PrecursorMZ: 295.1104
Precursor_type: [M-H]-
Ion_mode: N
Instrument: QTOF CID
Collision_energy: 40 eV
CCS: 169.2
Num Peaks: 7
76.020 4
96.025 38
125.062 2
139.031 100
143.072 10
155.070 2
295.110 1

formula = C14H17FN2O4
groups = carboxylic acid; amide; pyridine; aryl fluoride
smiles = O=C(NCC(C(=O)O)C1CCOCC1)c1cncc(F)c1
name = 3-[(5-fluoropyridin-3-yl)formamido]-2-(oxan-4-yl)propanoic acid
